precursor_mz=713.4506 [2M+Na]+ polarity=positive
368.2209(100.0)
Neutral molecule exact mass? 345.2304. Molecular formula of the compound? C21H31NO3. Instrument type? Bruker timsTOF Pro 2. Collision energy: 60 eV. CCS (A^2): 266.2.
